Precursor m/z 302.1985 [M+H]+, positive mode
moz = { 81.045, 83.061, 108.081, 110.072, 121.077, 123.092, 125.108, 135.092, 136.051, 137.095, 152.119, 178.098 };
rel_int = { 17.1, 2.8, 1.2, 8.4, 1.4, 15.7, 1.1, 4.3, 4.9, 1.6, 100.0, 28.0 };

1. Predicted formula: C16H23N5O
2. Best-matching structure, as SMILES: C1CCc2nn(C)c(NC(=O)Cc3ccn(C(C)C)n3)c2C1
3. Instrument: Bruker timsTOF Pro 2
4. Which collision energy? 40 eV
5. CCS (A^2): 175.7
